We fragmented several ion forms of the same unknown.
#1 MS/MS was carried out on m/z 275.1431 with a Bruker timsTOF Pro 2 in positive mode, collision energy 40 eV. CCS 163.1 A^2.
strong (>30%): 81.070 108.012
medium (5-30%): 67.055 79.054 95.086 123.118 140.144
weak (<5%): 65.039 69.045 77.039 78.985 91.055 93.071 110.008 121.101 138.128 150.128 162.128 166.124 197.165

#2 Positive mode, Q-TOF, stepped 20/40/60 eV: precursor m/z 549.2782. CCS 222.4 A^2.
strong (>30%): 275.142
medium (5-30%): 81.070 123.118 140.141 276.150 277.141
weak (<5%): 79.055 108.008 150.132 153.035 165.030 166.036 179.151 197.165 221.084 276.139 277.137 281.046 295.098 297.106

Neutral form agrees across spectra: 274.1358 from 275.1431 as [M+H]+, 274.1355 from 549.2782 as [2M+H]+.
{"formula": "C12H22N2O3S", "fragments": "from the [M+H]+ precursor, 140.144 C9H18N+, 123.118 C9H15+, 108.012 C2H6NO2S+, 81.070 C6H9+, 79.054 C6H7+", "smiles": "CS(=O)(=O)NCC(=O)N1CCCC1C1CCCC1"}
